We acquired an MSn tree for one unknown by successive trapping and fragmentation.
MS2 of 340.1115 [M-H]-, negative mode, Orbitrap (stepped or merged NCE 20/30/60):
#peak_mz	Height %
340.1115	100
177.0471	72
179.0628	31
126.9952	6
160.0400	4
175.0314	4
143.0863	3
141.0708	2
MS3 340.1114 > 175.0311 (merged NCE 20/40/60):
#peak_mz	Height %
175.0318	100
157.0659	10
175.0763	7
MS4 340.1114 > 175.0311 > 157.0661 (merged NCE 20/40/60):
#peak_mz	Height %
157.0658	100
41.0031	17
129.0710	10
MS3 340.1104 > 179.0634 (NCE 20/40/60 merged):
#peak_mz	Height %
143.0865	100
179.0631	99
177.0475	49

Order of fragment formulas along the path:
C20H19ClNO2- -(C9H11NO2)-> C11H8Cl-
C20H19ClNO2- -(C9H7NO2)-> C11H12Cl-
- Formula: C20H20ClNO2
- Any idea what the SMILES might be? CC(=O)c1cccc(NC(=O)C2(c3ccc(Cl)cc3)CCCC2)c1
